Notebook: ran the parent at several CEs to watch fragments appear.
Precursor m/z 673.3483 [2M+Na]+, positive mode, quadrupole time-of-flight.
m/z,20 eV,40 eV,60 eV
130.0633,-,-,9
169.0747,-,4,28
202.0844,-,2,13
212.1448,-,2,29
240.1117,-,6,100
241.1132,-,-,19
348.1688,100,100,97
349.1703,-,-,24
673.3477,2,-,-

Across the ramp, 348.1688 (C19H23N3NaO2+) is the base peak at the low end and 240.1117 (C12H15N3NaO+) at the high end.
FRAGMENTS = 348.1688 C19H23N3NaO2+, 240.1117 C12H15N3NaO+, 169.0747 C9H10N2Na+
FORMULA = C19H23N3O2
SMILES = CCc1ccc(-c2noc(C(C)NC(=O)C3C4CCCC43)n2)cc1
